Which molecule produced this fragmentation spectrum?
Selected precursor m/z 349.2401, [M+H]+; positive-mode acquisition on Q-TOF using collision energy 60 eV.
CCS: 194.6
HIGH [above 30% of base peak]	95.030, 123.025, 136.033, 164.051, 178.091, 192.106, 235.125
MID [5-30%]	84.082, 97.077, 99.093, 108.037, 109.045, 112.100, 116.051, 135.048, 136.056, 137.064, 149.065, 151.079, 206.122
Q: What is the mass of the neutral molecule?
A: 348.2325
Q: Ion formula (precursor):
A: C19H30FN4O+
Q: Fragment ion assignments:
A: 192.106 C11H13FN2+; 164.051 C9H7FNO+; 123.025 C7H4FO+
Q: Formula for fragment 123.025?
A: C7H4FO+
Q: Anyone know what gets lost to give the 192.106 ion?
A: C8H17N2O
Q: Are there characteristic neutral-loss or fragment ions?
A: 109.045 = fluorobenzyl
Q: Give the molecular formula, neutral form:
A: C19H29FN4O
Q: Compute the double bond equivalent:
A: 7
Q: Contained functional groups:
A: amide; primary amine; tertiary amine; aniline nitrogen; benzene ring; piperidine; piperazine
Q: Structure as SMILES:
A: CCN1CCN(c2ccc(C(=O)N3CCCCC3CN)cc2F)CC1
